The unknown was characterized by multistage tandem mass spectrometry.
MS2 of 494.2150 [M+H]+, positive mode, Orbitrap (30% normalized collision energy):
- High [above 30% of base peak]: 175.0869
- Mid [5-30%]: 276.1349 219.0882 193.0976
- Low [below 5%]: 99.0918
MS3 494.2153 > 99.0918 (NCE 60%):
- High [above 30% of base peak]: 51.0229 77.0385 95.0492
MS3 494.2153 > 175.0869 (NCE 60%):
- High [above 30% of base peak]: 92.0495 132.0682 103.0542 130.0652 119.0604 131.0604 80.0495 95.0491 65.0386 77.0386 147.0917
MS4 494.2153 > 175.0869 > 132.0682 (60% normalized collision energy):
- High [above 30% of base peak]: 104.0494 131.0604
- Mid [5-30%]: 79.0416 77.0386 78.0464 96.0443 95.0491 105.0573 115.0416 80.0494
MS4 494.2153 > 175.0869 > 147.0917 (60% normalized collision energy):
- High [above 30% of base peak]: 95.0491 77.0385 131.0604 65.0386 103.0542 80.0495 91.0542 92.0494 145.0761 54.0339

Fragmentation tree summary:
C24H28N7O5+ -(C14H17N5O4)-> C10H11N2O+ -(C2H3O)-> C8H8N2+
C24H28N7O5+ -(C14H17N5O4)-> C10H11N2O+ -(CO)-> C9H11N2+
Question: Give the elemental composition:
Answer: C24H27N7O5
Question: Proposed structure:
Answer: COCCNc1cc(NC(=O)N2CCCc3cc(CN4CCOCC4=O)c(C=O)nc32)ncc1C#N
Question: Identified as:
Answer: FGFR4-IN-1
